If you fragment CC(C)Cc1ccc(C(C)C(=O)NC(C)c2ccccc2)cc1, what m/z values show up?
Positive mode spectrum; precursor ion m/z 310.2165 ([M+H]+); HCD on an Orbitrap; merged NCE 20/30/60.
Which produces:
w up to 5%: 91.0539 / 103.0539
m 5 to 30%: 57.0696 / 79.0539 / 119.0853 / 150.0912 / 310.2179
s over 30%: 105.0696 / 161.1324 / 206.1540
